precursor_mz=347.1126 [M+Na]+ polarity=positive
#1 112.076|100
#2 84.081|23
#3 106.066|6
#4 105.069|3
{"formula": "C16H21ClN2O3", "fragments": "112.076 C6H10NO+; 84.081 C5H10N+", "smiles": "CC(C)Oc1ccc(NC(=O)C2CCCC(=O)N2C)c(Cl)c1", "name": "N-[2-chloro-4-(propan-2-yloxy)phenyl]-1-methyl-6-oxopiperidine-2-carboxamide", "instrument": "Bruker timsTOF Pro 2", "collision_energy": "40 eV", "ccs": "190.8"}
